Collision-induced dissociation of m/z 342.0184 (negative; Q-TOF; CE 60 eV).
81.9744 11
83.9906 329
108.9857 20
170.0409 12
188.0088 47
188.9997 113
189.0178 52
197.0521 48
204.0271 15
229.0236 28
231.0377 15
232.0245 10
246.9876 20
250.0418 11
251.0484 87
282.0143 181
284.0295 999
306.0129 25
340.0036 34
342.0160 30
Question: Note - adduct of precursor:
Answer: [M-H]-
Question: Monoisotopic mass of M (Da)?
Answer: 343.0249
Question: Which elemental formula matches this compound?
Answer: C16H10FN3OS2
Question: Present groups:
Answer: benzene ring; thiophene; pyrimidine; aryl fluoride
Question: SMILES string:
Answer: O=c1[nH]c(-c2ccsn2)nc2sc(C)c(-c3ccc(F)cc3)c12
